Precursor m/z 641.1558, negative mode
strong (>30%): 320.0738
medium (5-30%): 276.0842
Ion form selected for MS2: [2M-H]-. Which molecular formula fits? C16H13F2NO4. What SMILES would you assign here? O=C(O)c1coc(C(=O)NC2(c3ccc(F)cc3F)CCC2)c1. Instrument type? Bruker timsTOF Pro 2. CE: 20 eV. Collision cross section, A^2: 256.9.
